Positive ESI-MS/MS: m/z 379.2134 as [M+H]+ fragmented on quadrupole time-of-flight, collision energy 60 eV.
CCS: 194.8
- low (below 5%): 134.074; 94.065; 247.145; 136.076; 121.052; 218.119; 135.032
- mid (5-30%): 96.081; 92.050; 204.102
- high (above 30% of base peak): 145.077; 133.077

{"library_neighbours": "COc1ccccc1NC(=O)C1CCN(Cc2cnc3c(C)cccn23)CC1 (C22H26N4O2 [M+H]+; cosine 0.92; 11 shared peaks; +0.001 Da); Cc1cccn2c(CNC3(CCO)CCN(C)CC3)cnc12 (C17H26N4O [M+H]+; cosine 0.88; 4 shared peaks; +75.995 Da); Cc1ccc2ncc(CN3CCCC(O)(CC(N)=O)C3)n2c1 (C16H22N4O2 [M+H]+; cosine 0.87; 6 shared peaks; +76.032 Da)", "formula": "C22H26N4O2", "smiles": "COc1ccccc1NC(=O)C1CCN(Cc2cnc3ccc(C)cn23)CC1"}
